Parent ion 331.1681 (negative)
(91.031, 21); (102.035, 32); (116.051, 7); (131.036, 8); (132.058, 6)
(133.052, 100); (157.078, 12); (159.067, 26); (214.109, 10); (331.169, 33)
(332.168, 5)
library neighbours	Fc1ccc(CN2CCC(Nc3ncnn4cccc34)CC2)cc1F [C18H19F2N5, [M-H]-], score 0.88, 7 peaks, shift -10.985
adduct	[M-H]-
formula	C19H20N6
smiles	N#Cc1cccc(CN2CCC(Nc3ncnn4cccc34)CC2)c1
instrument	Bruker timsTOF Pro 2
collision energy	40 eV
ccs	191.8
